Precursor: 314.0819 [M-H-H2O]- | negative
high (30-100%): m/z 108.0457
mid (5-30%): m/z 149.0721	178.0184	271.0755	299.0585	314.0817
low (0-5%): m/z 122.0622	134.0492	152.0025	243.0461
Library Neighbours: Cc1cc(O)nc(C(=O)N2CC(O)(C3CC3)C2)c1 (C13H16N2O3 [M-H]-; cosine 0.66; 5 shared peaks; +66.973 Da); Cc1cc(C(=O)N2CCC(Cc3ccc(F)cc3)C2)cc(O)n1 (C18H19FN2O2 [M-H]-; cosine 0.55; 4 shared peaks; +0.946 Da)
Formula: C15H16ClN5O2
Fragments: 271.0755 C14H12ClN4-, 149.0721 C8H9N2O-, 108.0457 C6H6NO-
Rdbe: 10
Smiles: Cc1noc(CC2(O)CCCN(c3ccc(Cl)c(C#N)n3)C2)n1
Instrument: Bruker timsTOF Pro 2
Collision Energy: 20 eV
Ccs: 176.3
